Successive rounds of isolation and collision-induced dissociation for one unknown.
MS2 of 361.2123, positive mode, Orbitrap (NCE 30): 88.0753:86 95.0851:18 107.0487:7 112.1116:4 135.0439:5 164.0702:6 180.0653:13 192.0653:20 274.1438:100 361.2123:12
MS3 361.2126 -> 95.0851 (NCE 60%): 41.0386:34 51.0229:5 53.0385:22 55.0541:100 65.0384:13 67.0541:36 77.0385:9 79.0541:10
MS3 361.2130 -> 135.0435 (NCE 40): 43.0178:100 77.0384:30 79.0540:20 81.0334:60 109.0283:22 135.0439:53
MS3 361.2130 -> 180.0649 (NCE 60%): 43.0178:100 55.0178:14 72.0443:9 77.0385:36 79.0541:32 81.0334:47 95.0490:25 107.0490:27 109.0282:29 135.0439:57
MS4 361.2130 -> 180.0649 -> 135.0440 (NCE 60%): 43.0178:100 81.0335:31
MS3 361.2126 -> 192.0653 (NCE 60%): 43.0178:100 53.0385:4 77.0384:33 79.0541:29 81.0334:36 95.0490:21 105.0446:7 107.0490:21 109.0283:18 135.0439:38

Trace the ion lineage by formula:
C20H29N2O4+ -(C13H18N2O4)-> C7H11+
C20H29N2O4+ -(C12H22N2O2)-> C8H7O2+
C20H29N2O4+ -(C11H19NO)-> C9H10NO3+ -(CH3NO)-> C8H7O2+
C20H29N2O4+ -(C10H19NO)-> C10H10NO3+
Q: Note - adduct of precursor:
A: [M+H]+
Q: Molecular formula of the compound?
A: C20H28N2O4
Q: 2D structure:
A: c1ccc2c(c1)OC(C(=O)NCC1(N3CCOCC3)CCCCC1)CO2
